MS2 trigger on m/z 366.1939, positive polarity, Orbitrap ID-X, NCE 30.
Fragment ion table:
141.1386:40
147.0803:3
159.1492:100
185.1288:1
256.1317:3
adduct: [M+H]+
candidate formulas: C19H28ClN3O2 (-1.0 ppm), C15H26F3N5S (+1.4 ppm), C16H31NO6S (-1.6 ppm), C12H27F4N5OS (-1.7 ppm), C14H25F2N5O4 (-2.3 ppm); 20 CHNOPSFCl formulas within 5 ppm
formula: C19H28ClN3O2
fragments: 159.1492 C8H19N2O+, 141.1386 C8H17N2+
smiles: CC(C)(O)CN1CCN(C(=O)NC2CC(c3ccc(Cl)cc3)C2)CC1
